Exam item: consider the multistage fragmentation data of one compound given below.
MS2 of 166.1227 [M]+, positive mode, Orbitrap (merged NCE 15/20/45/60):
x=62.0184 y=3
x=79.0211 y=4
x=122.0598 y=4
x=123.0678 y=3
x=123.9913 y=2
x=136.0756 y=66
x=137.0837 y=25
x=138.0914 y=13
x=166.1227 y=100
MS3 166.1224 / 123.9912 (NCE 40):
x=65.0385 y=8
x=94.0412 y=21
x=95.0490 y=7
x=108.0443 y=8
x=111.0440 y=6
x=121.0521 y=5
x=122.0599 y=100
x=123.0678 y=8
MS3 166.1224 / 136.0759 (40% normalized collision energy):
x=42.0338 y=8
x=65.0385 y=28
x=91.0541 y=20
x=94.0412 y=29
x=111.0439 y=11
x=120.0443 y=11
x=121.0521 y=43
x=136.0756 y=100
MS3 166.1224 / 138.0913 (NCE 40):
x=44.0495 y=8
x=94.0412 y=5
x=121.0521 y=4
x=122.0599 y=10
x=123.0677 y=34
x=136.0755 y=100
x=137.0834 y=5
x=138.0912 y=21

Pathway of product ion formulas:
C10H16NO+, minus C2H6 gives C8H10NO+
C10H16NO+, minus C2H4 gives C8H12NO+
Candidate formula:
C10H16NO+
Resolved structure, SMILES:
C(C)[N+](C)(C)c1cccc(O)c1
Substance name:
edrophonium
